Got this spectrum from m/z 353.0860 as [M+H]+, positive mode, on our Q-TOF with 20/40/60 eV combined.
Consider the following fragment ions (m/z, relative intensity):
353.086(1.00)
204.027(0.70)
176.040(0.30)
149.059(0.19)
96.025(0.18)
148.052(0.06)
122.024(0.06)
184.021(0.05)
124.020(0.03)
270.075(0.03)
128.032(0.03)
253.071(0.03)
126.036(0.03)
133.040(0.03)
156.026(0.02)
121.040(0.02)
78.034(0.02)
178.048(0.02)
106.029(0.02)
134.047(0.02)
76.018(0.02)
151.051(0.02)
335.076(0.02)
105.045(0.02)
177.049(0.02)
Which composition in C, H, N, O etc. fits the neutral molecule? C15H11F3N4O3. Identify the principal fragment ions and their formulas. 253.071 C13H9N4O2+, 204.027 C8H5F3NO2+, 184.021 C8H4F2NO2+, 122.024 C6H4NO2+. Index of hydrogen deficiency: 11. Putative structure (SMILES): O=C(Nc1ccc2[nH]c(=O)[nH]c2c1)c1cccnc1OCC(F)(F)F.
